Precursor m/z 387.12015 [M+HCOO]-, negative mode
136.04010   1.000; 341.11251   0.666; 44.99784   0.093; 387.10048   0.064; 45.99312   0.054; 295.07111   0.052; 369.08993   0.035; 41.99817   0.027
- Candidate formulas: C24H16F2 (-0.2 ppm), C18H18N2O5 (+1.1 ppm), C21H23ClS (+3.1 ppm); 35 CHNOPSFCl formulas within 5 ppm
- What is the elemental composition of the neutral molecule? C18H18N2O5
- Which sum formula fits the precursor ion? C19H19N2O7-
- The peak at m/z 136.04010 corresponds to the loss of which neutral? C12H13NO5
- Marker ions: 41.99817 = cyanate
- Class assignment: Organic acids and derivatives > Carboxylic acids and derivatives > Amino acids, peptides, and analogues
- Write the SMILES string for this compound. CCOC(=O)C(Cc1ccc([N+](=O)[O-])cc1)NC(=O)c1ccccc1
- Instrument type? Orbitrap ID-X
- Collision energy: stepped or merged NCE 15/20/60
